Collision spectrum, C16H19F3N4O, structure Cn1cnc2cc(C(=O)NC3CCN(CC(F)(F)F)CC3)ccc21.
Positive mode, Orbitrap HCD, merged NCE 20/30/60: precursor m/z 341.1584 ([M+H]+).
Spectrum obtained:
159.0550 100
159.0669 20
341.1579 19
149.0708 13
176.0819 12
131.0602 11
133.0758 7
92.0491 3
